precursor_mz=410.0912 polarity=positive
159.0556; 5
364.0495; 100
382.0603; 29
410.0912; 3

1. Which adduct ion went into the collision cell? [M+H]+
2. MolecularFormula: C21H16ClN3O4
3. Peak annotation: 382.0603 C19H13ClN3O4+, 364.0495 C19H11ClN3O3+
4. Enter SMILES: CCOC(=O)c1c(Nc2ccccc2Cl)oc(C=C2C=Nc3ncccc32)c1O
5. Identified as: Cdc7-IN-1
6. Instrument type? Orbitrap ID-X
7. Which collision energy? NCE 20
